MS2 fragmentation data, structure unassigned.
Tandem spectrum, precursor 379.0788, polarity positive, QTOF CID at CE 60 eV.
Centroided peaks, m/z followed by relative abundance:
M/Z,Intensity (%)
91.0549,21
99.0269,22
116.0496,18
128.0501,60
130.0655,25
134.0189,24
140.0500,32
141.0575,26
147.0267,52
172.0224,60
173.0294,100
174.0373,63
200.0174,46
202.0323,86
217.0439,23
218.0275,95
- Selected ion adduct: [M+H]+
- Elemental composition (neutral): C17H18N2O4S2
- Canonical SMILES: O=C(O)c1csc(-c2cccc(CNC(=O)C3(O)CCSCC3)c2)n1
